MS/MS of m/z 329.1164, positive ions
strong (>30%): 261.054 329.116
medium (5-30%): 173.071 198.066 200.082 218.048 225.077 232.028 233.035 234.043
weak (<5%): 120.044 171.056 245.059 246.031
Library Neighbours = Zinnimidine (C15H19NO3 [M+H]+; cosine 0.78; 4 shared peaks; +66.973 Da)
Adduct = [M+H]+
Neutral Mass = 328.1091
Formula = C17H17ClN4O
Groups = lactam, aniline nitrogen, benzene ring, pyrimidine, aryl chloride
Name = 2-chloro-11-cyclopentyl-5-methyl-5H-benzo[e]pyrimido[5,4-b][1,4]diazepin-6(11H)-one
Smiles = CN1C(=O)c2ccccc2N(C2CCCC2)c2nc(Cl)ncc21
Instrument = Orbitrap ID-X
Collision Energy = NCE 20/30/60 merged
